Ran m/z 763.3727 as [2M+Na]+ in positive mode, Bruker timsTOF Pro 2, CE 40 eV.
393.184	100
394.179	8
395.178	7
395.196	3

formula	C18H30N2O4S
precursor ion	C36H60N4NaO8S2+
